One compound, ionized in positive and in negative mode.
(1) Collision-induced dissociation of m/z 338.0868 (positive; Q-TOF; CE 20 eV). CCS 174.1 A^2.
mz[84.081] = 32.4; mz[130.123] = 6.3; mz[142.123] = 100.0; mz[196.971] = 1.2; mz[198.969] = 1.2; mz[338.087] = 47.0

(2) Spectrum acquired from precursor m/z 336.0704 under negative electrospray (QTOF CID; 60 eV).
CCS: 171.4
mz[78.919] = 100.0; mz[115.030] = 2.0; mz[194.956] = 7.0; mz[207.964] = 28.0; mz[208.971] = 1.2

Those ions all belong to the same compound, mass 337.0795 from 338.0868 as [M+H]+, 337.0777 from 336.0704 as [M-H]-.
Molecular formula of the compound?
C15H20BrN3O
MS2 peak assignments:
from the [M-H]- precursor, 207.964 C8H5BrN2-; 194.956 C7H4BrN2-; 78.919 Br-
Translate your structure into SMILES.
CC(O)CC1CCCN1Cc1nc2cc(Br)ccc2[nH]1
Identify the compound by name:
1-{1-[(5-bromo-1H-1,3-benzodiazol-2-yl)methyl]pyrrolidin-2-yl}propan-2-ol
